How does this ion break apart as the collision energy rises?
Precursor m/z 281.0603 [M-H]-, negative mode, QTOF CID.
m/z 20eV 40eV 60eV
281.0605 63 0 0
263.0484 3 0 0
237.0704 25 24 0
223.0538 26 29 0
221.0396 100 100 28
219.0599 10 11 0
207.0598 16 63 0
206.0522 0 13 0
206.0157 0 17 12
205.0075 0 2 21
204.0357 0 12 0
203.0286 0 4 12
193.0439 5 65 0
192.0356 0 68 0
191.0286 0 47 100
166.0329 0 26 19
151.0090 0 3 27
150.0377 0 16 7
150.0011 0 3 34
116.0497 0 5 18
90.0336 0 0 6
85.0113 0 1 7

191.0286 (C9H7N2OS-) becomes the base peak at high energy, while 221.0396 (C10H9N2O2S-) holds that role at low energy.
Interpreted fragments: 237.0704 C11H13N2O2S-, 223.0538 C10H11N2O2S-, 221.0396 C10H9N2O2S-, 219.0599 C11H11N2OS-, 207.0598 C10H11N2OS-, 206.0522 C10H10N2OS-, 206.0157 C9H6N2O2S-, 205.0075 C9H5N2O2S-. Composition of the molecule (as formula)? C12H14N2O4S. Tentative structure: n1c(COCC(=O)O)[nH]c2sc(C)c(CC)c2c1=O. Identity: 2-({5-ethyl-6-methyl-4-oxo-1H,4H-thieno[2,3-d]pyrimidin-2-yl}methoxy)acetic acid.
